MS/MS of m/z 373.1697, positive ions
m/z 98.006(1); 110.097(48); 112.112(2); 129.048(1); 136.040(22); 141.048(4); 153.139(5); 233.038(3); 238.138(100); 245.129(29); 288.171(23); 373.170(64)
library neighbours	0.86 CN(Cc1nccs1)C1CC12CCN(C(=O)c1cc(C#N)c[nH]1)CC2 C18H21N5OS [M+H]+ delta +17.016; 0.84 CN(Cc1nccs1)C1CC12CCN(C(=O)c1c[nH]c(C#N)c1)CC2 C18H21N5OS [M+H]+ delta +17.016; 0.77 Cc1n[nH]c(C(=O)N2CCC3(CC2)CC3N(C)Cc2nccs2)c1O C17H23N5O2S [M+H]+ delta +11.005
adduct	[M+H]+
formula	C19H24N4O2S
precursor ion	C19H25N4O2S+
smiles	Cc1cc(=O)[nH]cc1C(=O)N1CCC2(CC1)CC2N(C)Cc1nccs1
instrument	Bruker timsTOF Pro 2
collision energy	20 eV
ccs	184.9
